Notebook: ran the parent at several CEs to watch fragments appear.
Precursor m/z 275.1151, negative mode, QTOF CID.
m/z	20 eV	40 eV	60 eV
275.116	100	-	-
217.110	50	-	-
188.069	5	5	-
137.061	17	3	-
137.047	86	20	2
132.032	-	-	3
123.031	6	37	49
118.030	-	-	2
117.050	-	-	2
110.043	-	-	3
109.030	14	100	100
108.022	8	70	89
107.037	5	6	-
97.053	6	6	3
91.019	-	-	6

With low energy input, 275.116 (C13H15N4O3-) is the prominent product ion; with high energy input, 109.030 (C6H5O2-) is.
Ion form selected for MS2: [M-H]-
Major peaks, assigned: 217.110 C11H13N4O-; 137.061 C8H9O2-; 137.047 C5H5N4O-; 123.031 C4H3N4O-; 109.030 C6H5O2-; 108.022 C4H2N3O-
Composition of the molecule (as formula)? C13H16N4O3
Suggested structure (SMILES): CCOc1ccccc1OCC(=O)Nc1n[nH]c(C)n1
